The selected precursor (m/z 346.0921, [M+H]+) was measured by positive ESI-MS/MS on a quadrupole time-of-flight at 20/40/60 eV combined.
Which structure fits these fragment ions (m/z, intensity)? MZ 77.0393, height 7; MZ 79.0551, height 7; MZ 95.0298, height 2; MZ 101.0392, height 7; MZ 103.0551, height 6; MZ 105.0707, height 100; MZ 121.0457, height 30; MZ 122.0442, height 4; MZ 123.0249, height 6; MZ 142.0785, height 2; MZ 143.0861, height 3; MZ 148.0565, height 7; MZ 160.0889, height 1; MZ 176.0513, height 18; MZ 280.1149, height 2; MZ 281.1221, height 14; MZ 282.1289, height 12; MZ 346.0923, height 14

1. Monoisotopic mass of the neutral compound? 345.0835
2. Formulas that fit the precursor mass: C10H21ClN3O6P (-2.4 ppm), C18H16FNO3S (+3.9 ppm), C13H16F5NO2S (+7.6 ppm); 85 CHNOPSFCl formulas within 10 ppm
3. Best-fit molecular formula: C18H16FNO3S
4. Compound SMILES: Cc1cccc(CS(=O)(=O)Cc2coc(-c3ccc(F)cc3)n2)c1
